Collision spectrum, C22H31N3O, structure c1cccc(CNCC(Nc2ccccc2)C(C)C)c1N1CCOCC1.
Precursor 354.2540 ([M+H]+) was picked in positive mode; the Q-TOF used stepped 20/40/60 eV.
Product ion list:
176.108 100 C11H14NO+
146.097 15 C10H12N+
148.112 14 C10H14N+
118.065 14 C8H8N+
120.081 6 C8H10N+
91.054 5 C7H7+
131.073 5 C9H9N+
132.080 4 C9H10N+
117.057 4 C8H7N+
354.254 3 C22H32N3O+
133.088 3 C9H11N+
130.066 3 C9H8N+
CCS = 187.7
